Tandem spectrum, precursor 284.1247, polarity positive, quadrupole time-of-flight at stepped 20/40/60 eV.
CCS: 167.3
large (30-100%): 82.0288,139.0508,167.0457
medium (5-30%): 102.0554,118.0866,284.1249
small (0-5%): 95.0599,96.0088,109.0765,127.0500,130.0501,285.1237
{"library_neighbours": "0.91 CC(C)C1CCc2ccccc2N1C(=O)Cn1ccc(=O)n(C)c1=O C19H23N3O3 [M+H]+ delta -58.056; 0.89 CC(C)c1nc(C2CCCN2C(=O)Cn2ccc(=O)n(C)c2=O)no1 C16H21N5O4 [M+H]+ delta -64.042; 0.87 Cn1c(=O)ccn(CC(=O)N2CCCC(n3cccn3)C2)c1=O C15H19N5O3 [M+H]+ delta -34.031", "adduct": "[M+H]+", "candidate_formulas": "C13H21N3S2 (-0.9 ppm), C9H18FN3O6 (-1.9 ppm), C12H17N3O5 (+2.1 ppm), C7H18ClN7O3 (+5.2 ppm), C13H18FN3OS (+6.9 ppm); 24 CHNOPSFCl formulas within 10 ppm", "formula": "C12H17N3O5", "fragments": "167.0457 C7H7N2O3+, 139.0508 C6H7N2O2+, 118.0866 C5H12NO2+, 102.0554 C4H8NO2+, 82.0288 C4H4NO+", "smiles": "CCOC(=O)CN(C)C(=O)Cn1ccc(=O)n(C)c1=O", "name": "ethyl 2-[N-methyl-2-(3-methyl-2,4-dioxo-1,2,3,4-tetrahydropyrimidin-1-yl)acetamido]acetate"}
